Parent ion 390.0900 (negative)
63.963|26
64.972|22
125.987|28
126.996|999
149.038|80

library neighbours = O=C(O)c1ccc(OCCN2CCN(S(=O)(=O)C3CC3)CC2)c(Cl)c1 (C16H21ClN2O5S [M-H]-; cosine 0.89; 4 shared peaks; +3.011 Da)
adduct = [M-H]-
neutral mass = 391.0969
formula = C15H22ClN3O5S
fragments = 149.038 C4H9N2O2S-, 126.996 C6H4ClO-
rdbe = 6
groups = carboxylic acid, tertiary amine, sulfonamide, benzene ring, piperazine, aryl chloride
smiles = CN(C)S(=O)(=O)N1CCN(CCOc2ccc(C(=O)O)cc2Cl)CC1
instrument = Bruker timsTOF Pro 2
collision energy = 60 eV
ccs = 178.8
